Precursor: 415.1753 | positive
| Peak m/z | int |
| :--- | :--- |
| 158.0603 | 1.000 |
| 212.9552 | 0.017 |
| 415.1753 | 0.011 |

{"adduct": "[M+H]+", "formula": "C22H21F3N4O", "fragments": "158.0603 C10H8NO+", "smiles": "Cn1cc(C(=O)N2CC3CN(c4ccc(C(F)(F)F)cn4)CC3C2)c2ccccc21", "instrument": "Orbitrap ID-X", "collision_energy": "20% (normalized)"}
